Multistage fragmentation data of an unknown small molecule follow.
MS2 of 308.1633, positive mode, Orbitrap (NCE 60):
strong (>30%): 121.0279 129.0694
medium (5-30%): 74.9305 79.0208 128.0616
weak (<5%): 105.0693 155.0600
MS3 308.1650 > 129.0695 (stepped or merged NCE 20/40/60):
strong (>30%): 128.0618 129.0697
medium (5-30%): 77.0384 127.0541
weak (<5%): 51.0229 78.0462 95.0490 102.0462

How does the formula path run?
C20H22NO2+ -(C10H13NO2)-> C10H9+
1. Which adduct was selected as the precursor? [M+H-H2O]+
2. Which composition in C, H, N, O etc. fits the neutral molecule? C20H23NO3
3. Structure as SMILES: CC(C)Oc1ccc(C(=O)NCC2(O)Cc3ccccc3C2)cc1
